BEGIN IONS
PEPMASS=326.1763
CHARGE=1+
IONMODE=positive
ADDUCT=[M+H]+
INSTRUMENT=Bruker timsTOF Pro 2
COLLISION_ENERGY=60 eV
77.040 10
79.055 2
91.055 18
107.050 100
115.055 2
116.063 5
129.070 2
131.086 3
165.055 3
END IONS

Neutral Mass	325.1678
Precursor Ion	C20H24NO3+
Fragments	116.063 C9H8+; 107.050 C7H7O+; 91.055 C7H7+; 77.040 C6H5+
Diagnostic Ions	107.050 = hydroxybenzyl, 91.055 = benzyl/tropylium, 77.040 = phenyl
Formula	C20H23NO3
Name	rac-2-(4-{[methyl({[(1R,2R)-2-phenylcyclopropyl]methyl})amino]methyl}phenoxy)acetic acid
Smiles	CN(Cc1ccc(OCC(=O)O)cc1)CC1CC1c1ccccc1
